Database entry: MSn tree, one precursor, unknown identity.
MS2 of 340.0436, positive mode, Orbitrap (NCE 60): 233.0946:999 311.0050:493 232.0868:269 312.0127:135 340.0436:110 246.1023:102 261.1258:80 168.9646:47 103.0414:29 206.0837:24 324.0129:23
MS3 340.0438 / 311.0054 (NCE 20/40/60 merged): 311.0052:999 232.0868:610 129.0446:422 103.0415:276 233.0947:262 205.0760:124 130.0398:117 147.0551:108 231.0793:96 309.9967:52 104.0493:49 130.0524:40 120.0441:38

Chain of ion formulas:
C17H15BrN3+, minus C2H5 gives C15H10BrN3+
- Precursor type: [M+H]+
- Neutral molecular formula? C17H14BrN3
- Give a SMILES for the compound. c1(-c2cn3c4ccccc4n(CC)c3n2)ccc(Br)cc1
